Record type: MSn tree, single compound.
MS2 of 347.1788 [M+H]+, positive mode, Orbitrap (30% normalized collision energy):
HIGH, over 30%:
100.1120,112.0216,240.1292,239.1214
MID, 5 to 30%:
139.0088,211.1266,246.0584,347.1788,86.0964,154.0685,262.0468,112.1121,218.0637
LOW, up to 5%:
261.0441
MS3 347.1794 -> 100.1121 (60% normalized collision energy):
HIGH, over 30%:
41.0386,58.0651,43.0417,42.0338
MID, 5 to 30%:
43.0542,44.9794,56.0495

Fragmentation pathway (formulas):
C19H27N2O2S+ -(C13H13NO2S)-> C6H14N+
Question: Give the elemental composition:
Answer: C19H26N2O2S
Question: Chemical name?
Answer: 4-methyl-2-[(4-methylphenoxy)methyl]-N,N-dipropyl-1,3-thiazole-5-carboxamide
Question: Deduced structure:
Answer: CCCN(CCC)C(=O)c1sc(COc2ccc(C)cc2)nc1C
